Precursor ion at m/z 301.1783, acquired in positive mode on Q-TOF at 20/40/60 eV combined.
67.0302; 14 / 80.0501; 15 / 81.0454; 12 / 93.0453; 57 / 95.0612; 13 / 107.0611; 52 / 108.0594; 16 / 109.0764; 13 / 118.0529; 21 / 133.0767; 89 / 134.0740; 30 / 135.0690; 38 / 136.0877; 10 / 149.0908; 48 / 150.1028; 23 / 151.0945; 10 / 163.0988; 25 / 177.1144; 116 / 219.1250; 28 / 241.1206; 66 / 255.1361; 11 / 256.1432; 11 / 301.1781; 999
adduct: [M+H]+
formula: C15H20N6O
smiles: Cn1cc(C2CN(c3cc(NC4CC4)ncn3)CCO2)cn1
